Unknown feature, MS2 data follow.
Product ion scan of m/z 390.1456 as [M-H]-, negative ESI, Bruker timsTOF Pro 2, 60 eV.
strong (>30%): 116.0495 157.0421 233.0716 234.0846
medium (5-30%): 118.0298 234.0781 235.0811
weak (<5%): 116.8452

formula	C22H21N3O4
smiles	COc1ccc(-c2nn(-c3ccccc3)cc2C(=O)N2CCC(C(=O)O)C2)cc1
